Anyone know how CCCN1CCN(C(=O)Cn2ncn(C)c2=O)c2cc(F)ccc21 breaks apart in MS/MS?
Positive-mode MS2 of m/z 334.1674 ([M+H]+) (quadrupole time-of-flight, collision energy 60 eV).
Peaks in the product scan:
BIG PEAKS (> 30 %): [165.0829 [C9H10FN2+] 122.0716]
MID-SIZE PEAKS (5–30 %): [112.0513 150.0601 [C8H7FN2+] 137.0521 164.0728 151.0675 [C8H8FN2+] 149.0518 [C8H6FN2+]]
CCS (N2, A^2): 171.1
